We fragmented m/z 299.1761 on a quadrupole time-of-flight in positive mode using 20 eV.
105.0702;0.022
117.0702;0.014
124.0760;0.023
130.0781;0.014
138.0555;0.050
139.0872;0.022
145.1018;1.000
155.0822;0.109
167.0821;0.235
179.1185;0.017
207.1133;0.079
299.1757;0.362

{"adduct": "[M+H]+", "candidate_formulas": "C12H28Cl2N4 (-0.9 ppm), C18H22N2O2 (+2.3 ppm), C16H27O3P (-3.2 ppm), C17H27ClO2 (-3.8 ppm), C14H28ClFO3 (-7.6 ppm); 24 CHNOPSFCl formulas within 10 ppm", "formula": "C18H22N2O2", "precursor_ion": "C18H23N2O2+", "fragments": "207.1133 C11H15N2O2+, 167.0821 C8H11N2O2+, 155.0822 C7H11N2O2+, 145.1018 C11H13+, 138.0555 C7H8NO2+", "smiles": "Cc1cccc(C2CCCN2C(=O)c2cc(C(C)C)on2)c1"}
